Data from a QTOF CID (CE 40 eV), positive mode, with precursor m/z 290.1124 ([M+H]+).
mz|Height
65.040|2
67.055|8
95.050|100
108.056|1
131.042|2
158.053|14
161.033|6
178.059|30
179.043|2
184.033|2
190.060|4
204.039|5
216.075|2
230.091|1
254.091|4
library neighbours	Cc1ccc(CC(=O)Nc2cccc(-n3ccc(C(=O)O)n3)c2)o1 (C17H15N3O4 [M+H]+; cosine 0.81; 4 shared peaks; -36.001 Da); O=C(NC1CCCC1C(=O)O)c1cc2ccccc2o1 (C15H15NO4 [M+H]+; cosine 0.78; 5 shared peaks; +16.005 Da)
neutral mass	289.1038
candidate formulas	C9H15F4N3O3 (+0.6 ppm), C15H16FN3S (+0.8 ppm), C12H14F3N3O2 (+4.5 ppm); 32 CHNOPSFCl formulas within 10 ppm
formula	C12H14F3N3O2
precursor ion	C12H15F3N3O2+
fragments	178.059 C6H7F3N3+; 158.053 C6H6F2N3+; 67.055 C5H7+
name	rac-(1R,2S)-2-{[4-methyl-6-(trifluoromethyl)pyrimidin-2-yl]amino}cyclopentane-1-carboxylic acid
smiles	Cc1cc(C(F)(F)F)nc(NC2CCCC2C(=O)O)n1
